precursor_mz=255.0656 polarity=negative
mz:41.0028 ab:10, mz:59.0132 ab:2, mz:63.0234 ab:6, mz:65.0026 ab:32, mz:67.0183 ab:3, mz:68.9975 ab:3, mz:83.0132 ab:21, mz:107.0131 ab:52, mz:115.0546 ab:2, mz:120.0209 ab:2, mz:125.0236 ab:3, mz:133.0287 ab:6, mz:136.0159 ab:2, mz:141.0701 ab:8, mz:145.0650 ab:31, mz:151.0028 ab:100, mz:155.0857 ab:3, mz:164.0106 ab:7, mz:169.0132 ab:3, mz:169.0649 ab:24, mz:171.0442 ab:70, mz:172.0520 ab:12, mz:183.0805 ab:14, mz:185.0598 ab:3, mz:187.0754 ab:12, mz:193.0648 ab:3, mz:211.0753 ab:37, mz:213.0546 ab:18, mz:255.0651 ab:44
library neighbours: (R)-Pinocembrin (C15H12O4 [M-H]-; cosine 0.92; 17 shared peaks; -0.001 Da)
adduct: [M-H]-
candidate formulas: C15H12O4 (-2.7 ppm), C6H14FN4O4P (-3.1 ppm), C9H21O2PS2 (+3.2 ppm), C6H11F3N6S (+4.2 ppm); 14 CHNOPSFCl formulas within 5 ppm
formula: C15H12O4
class: Phenylpropanoids and polyketides / Linear 1,3-diarylpropanoids
smiles: c1cccc(C=CC(=O)c2c(O)cc(O)cc2O)c1
name: Pinocembrin chalcone
instrument: Orbitrap ID-X
collision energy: NCE 45
